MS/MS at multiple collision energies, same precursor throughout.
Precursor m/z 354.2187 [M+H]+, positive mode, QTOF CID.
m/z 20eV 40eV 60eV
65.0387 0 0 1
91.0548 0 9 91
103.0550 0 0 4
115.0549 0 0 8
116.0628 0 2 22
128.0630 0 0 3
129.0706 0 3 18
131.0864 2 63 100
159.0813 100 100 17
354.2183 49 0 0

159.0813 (C11H11O+) rules the low-energy spectrum, and 131.0864 (C10H11+) rules the high-energy one.
Question: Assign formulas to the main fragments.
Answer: 159.0813 C11H11O+, 131.0864 C10H11+, 129.0706 C10H9+, 116.0628 C9H8+, 91.0548 C7H7+
Question: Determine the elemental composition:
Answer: C21H27N3O2
Question: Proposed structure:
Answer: CC(C)c1nc(C2CCCN(C(=O)c3cccc4c3CCCC4)C2)no1
